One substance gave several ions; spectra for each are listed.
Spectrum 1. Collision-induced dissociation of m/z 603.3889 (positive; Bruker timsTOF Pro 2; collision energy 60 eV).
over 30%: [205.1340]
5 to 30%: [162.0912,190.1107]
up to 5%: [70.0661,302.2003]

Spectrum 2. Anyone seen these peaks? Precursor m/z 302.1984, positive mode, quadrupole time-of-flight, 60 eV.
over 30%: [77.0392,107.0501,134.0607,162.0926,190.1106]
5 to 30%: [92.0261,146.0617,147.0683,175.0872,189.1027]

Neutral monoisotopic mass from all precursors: 301.1908 from 603.3889 as [2M+H]+, 301.1911 from 302.1984 as [M+H]+.
{"formula": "C16H23N5O", "fragments": "from the [M+H]+ precursor, 162.0926 C10H12NO+, 134.0607 C8H8NO+, 107.0501 C7H7O+, 92.0261 C4H2N3+, 77.0392 C6H5+", "smiles": "COc1cccc(N2CCN(Cc3nnc(C)n3C)CC2)c1"}
